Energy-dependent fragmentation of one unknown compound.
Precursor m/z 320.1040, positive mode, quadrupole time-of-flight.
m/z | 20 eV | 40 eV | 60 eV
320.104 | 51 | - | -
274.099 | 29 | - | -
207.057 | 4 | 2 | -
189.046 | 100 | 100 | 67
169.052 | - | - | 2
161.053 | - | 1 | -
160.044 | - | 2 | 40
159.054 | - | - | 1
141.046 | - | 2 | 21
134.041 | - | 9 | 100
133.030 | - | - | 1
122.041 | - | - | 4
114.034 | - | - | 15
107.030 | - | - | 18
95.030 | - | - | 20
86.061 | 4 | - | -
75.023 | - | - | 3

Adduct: [M+H]+. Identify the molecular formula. C15H14FN3O4. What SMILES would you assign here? O=C(O)C1CN(C(=O)c2ccn(-c3ccccc3F)n2)CCO1.
